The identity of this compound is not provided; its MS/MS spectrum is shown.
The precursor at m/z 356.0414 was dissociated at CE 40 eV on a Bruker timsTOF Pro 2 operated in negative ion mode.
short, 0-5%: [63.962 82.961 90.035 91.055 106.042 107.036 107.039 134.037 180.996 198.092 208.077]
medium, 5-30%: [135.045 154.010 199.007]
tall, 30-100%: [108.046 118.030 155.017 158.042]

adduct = [M-H]-
neutral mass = 357.0482
precursor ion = C15H12F2NO5S-
formula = C15H13F2NO5S
smiles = Cc1ccc(C(=O)O)cc1S(=O)(=O)Nc1ccccc1OC(F)F
